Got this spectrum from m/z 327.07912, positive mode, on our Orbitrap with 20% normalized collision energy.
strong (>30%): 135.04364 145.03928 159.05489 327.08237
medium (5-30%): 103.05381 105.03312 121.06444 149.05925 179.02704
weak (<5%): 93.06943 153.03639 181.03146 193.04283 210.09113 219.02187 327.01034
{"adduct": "[M+H]+", "neutral_mass": "326.0725", "precursor_ion": "C17H15N2O3S+", "fragments": "193.04283 C9H9N2OS+; 179.02704 C8H7N2OS+; 149.05925 C9H9O2+; 145.03928 C8H5N2O+; 135.04364 C8H7O2+; 121.06444 C8H9O+; 105.03312 C7H5O+; 103.05381 C8H7+", "diagnostic_ions": "105.03312 = benzoyl", "formula": "C17H14N2O3S", "rdbe": "12", "groups": "ketone; phenol; thioether; benzene ring", "smiles": "c1cccc(-c2nnc(SCC(=O)c3cc(C)ccc3O)o2)c1"}
